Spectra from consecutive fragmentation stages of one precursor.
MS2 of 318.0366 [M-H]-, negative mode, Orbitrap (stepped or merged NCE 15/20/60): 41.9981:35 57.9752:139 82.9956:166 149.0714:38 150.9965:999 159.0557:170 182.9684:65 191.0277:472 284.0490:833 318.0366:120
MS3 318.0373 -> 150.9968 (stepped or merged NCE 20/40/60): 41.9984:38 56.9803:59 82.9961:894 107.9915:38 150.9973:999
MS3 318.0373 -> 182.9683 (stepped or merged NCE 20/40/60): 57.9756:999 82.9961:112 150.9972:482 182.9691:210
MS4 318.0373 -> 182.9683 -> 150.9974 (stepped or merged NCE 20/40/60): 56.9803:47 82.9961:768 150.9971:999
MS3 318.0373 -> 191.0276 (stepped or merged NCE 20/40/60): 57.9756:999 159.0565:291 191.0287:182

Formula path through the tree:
C14H12N3O2S2- -(C8H9NO)-> C6H3N2OS2- -(S)-> C6H3N2OS-
C14H12N3O2S2- -(C5H5NOS)-> C9H7N2OS-
Q: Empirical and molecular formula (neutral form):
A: C14H13N3O2S2
Q: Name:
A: N-{[2-(3-methylbenzoyl)hydrazino]carbothioyl}thiophene-2-carboxamide
Q: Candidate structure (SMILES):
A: Cc1cccc(C(=O)NNC(=S)NC(=O)c2cccs2)c1
